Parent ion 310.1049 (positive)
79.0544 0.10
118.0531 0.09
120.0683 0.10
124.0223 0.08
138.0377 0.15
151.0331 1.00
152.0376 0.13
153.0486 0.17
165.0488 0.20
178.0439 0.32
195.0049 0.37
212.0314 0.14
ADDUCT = [M+H]+
CANDIDATE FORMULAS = C14H19N3OS2 (+2.2 ppm), C8H13F2N7O4 (-6.7 ppm), C14H13F6N (+7.8 ppm); 49 CHNOPSFCl formulas within 10 ppm
FORMULA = C14H19N3OS2
SMILES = Cc1sc2nc(SCC3CCCCO3)nc(N)c2c1C
INSTRUMENT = Bruker timsTOF Pro 2
COLLISION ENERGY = 60 eV
CCS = 168.7
